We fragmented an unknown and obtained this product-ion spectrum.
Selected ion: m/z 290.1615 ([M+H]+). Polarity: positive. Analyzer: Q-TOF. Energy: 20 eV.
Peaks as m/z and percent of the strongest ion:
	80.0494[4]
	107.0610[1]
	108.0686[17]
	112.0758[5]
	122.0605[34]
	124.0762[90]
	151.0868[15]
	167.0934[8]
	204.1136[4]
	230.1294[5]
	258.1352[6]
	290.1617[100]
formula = C14H19N5O2
smiles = COc1cncc(CN2CC(OC)C(c3c[nH]nn3)C2)c1
